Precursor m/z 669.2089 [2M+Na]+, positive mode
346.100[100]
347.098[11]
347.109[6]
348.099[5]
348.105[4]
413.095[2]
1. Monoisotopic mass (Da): 323.1092
2. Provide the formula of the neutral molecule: C18H17N3OS
3. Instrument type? Bruker timsTOF Pro 2
4. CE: 40 eV
5. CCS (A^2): 250.7
